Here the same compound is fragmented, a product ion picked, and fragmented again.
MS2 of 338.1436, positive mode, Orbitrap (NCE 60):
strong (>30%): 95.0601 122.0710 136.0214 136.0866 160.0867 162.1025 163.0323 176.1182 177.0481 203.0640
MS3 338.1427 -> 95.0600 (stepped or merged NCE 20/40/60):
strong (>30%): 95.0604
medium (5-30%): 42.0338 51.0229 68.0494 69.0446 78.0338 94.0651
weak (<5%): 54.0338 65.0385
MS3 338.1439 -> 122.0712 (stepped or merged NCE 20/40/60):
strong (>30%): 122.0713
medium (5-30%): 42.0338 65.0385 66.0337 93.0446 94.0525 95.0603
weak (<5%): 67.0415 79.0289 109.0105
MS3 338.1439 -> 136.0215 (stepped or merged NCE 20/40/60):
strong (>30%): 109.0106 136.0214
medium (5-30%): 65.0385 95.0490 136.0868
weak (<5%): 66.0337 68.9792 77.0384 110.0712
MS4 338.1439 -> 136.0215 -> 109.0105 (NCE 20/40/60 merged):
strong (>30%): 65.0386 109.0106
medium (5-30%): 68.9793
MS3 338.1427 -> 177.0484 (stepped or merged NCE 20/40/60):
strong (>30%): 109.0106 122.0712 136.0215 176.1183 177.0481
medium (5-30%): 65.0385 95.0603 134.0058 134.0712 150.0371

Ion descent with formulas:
C18H20N5S+ -(C13H13N3S)-> C5H7N2+
C18H20N5S+ -(C12H12N2S)-> C6H8N3+
C18H20N5S+ -(C11H14N4)-> C7H6NS+ -(CHN)-> C6H5S+
C18H20N5S+ -(C9H11N3)-> C9H9N2S+
ADDUCT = [M+H]+
FORMULA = C18H19N5S
SMILES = Cc1ccc(N2CC3CN(c4nc5ccccc5s4)CC3C2)nn1
